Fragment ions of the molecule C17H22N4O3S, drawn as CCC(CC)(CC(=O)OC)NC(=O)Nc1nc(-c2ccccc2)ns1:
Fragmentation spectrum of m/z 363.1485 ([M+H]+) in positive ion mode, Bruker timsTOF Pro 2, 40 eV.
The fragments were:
75.0015[80]
83.0859[61]
104.0501[83]
111.0808[30]
136.0222[693]
138.0176[35]
143.1076[27]
151.0332[38]
178.0441[1000]
180.0408[56]
204.0232[221]
CCS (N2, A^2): 187.4
